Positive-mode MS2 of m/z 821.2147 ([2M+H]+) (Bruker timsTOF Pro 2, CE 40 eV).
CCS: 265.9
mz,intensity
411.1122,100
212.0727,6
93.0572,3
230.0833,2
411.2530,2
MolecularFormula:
C22H19ClN2O4
Give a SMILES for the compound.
O=C(NC(Cc1cccc(Cl)c1)C(=O)O)c1cccc(OCc2cccnc2)c1
Name:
3-(3-chlorophenyl)-2-({3-[(pyridin-3-yl)methoxy]phenyl}formamido)propanoic acid
